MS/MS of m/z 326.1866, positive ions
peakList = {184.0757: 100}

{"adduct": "[M+H]+", "formula": "C19H23N3O2", "precursor_ion": "C19H24N3O2+", "fragments": "184.0757 C12H10NO+", "name": "N-methyl-1-[3-(quinolin-2-yl)propanoyl]piperidine-4-carboxamide", "smiles": "CNC(=O)C1CCN(C(=O)CCc2ccc3ccccc3n2)CC1", "instrument": "Orbitrap ID-X", "collision_energy": "20% (normalized)"}
